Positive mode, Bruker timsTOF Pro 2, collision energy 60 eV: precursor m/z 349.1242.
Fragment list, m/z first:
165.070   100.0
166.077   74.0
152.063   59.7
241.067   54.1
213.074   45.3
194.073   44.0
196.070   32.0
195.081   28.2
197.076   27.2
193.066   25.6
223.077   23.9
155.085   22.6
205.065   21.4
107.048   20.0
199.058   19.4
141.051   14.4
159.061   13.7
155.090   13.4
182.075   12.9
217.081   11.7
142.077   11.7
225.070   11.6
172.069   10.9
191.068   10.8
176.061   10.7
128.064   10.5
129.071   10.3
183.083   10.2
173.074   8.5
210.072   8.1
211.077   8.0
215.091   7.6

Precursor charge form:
[M+H]+
Neutral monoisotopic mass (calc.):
348.1173
The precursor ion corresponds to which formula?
C19H19F2O4+
The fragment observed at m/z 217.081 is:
C14H11F2+
Structurally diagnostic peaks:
107.048 = hydroxybenzyl
MolecularFormula:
C19H18F2O4
Count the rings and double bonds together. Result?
10
Report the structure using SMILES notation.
CC(C)(Oc1cc2c(cc1-c1cccc(C(F)F)c1)CCO2)C(=O)O
